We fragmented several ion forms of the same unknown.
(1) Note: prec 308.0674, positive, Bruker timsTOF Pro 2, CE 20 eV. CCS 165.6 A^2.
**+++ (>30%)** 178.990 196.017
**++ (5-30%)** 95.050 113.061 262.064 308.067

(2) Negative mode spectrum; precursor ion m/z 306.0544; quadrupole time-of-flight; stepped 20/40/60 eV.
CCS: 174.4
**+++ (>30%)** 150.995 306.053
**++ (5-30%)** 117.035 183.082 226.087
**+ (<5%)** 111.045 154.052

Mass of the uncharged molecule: 307.0601 from 308.0674 as [M+H]+, 307.0617 from 306.0544 as [M-H]-.
{"formula": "C15H14ClNO4", "fragments": "from the [M-H]- precursor, 226.087 C14H12NO2-, 150.995 C8H4ClO-, 117.035 C8H5O-", "smiles": "CC(NC(=O)c1oc2ccccc2c1Cl)(C(=O)O)C1CC1"}
